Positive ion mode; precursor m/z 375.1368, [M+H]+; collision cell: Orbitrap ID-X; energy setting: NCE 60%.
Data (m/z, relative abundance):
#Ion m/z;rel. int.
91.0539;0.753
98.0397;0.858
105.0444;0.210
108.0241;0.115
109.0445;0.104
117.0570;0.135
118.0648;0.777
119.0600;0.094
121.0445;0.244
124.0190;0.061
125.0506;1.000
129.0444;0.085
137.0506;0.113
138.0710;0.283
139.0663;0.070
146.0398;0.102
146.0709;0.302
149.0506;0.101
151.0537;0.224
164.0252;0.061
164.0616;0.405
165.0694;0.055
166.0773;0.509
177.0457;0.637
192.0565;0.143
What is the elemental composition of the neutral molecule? C17H16F2N6O2
Candidate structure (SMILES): Cc1nnnn1-c1cc(NC(=O)NCC(O)c2ccc(F)cc2)ccc1F
